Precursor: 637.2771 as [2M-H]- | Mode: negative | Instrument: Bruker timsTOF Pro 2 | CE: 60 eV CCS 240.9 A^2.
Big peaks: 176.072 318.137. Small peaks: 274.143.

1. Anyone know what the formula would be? C17H21NO5
2. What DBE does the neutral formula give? 8
3. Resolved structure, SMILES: O=C(O)CC1(NC(=O)c2ccc3c(c2)CCOC3)CCOCC1
